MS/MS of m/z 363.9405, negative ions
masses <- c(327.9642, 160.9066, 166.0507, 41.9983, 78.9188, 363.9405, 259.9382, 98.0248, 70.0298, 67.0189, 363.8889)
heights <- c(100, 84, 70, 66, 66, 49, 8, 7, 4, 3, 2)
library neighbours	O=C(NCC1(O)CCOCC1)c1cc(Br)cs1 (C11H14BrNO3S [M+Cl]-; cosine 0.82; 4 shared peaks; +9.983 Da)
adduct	[M+Cl]-
formula	C12H12BrNO3S
fragments	327.9642 C12H11BrNO3S-; 166.0507 C8H8NO3-; 160.9066 C4H2BrS-
diagnostic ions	78.9188 = bromide, 41.9983 = cyanate
smiles	c1ccoc1C(C)(O)CNC(=O)c1cc(Br)cs1
instrument	Orbitrap ID-X, MSn scans merged into one pseudo-MS2
collision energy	merged NCE 15/20/40/60
